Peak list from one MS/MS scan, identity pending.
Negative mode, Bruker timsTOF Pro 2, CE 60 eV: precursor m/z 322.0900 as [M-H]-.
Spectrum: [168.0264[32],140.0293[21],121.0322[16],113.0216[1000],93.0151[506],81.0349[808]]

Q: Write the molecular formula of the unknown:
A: C16H15F2NO4
Q: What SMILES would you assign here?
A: Cc1cc(C(=O)N(CCC(=O)O)Cc2ccc(F)c(F)c2)co1
